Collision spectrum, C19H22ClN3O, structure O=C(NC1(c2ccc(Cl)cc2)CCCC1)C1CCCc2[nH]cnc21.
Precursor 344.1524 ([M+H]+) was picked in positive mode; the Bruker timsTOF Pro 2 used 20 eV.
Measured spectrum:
121.077 | 11 [C7H9N2+]
125.016 | 3 [C7H6Cl+]
166.098 | 100
179.063 | 32 [C11H12Cl+]
Collision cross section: 187.4
